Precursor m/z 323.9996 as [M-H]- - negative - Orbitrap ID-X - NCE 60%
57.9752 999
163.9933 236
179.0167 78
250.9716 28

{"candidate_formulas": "C8H12ClN5O3S2 (-0.4 ppm), C6H12Cl2F2N5O2P (-1.5 ppm), C17H9ClNO2P (+2.9 ppm), C13H11NO5S2 (-3.0 ppm); 46 CHNOPSFCl formulas within 5 ppm", "formula": "C13H11NO5S2", "fragments": "179.0167 C9H7O2S-, 57.9752 CNS-", "smiles": "COc1cc(C=C2SC(=S)NC2=O)ccc1OCC(=O)O", "name": "IMR-1A"}
